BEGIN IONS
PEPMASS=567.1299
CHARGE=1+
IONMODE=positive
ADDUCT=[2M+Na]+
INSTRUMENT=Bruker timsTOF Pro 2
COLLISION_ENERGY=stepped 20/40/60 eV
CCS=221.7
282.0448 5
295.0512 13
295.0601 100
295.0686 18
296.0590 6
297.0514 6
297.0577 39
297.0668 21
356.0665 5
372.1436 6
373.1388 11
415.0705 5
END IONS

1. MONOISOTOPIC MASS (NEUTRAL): 272.0716
2. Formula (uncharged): C15H13ClN2O
3. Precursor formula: C30H26Cl2N4NaO2+
4. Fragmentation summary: 295.0601 C15H13ClN2NaO+
5. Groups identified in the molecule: amide; benzene ring; pyridine; aryl chloride
6. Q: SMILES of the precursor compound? O=C(NC1CCc2ccccc21)c1cc(Cl)ccn1
7. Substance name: 4-chloro-N-(2,3-dihydro-1H-inden-1-yl)pyridine-2-carboxamide
